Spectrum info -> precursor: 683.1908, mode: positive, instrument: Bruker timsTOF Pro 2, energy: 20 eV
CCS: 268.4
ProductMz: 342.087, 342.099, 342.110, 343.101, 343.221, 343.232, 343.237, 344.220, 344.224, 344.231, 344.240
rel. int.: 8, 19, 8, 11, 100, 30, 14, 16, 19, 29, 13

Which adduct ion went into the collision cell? [2M+H]+. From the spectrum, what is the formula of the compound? C18H16ClN3O2.
